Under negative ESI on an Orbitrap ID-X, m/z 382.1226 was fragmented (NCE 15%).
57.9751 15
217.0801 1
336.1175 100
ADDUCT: [M+HCOO]-
CANDIDATE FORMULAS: C19H19N3OS (-1.4 ppm), C13H24ClF4NS (-3.0 ppm), C11H18ClF2N7O (+4.3 ppm); 28 CHNOPSFCl formulas within 5 ppm
FORMULA: C19H19N3OS
PRECURSOR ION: C20H20N3O3S-
FRAGMENTS: 336.1175 C19H18N3OS-; 57.9751 CNS-
SMILES: CC1=C(C(=O)Nc2ccccc2)C(c2ccccc2)NC(=S)N1C
